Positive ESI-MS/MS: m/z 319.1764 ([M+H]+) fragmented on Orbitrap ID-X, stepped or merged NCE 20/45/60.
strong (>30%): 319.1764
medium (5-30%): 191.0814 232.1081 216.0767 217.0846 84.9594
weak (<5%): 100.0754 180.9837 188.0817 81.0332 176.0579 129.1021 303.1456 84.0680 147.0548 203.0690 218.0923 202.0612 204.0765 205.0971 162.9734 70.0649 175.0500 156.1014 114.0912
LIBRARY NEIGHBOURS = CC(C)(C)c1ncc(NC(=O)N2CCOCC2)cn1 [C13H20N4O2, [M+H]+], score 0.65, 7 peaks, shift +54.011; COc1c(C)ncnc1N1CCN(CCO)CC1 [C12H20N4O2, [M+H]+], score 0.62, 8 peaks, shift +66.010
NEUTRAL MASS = 318.1692
FORMULA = C16H22N4O3
FRAGMENTS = 232.1081 C12H14N3O2+; 216.0767 C11H10N3O2+; 191.0814 C10H11N2O2+; 188.0817 C10H10N3O+; 176.0579 C9H8N2O2+; 100.0754 C5H10NO+; 81.0332 C5H5O+
SMILES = COc1cc2ncnc(N3CCN(CCO)CC3)c2cc1OC
